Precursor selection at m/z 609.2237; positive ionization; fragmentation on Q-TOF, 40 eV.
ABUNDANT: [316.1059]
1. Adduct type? [2M+Na]+
2. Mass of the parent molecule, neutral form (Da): 293.1164
3. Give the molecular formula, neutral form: C17H15N3O2
4. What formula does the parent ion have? C34H30N6NaO4+
5. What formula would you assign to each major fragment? 316.1059 C17H15N3NaO2+
6. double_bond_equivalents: 12
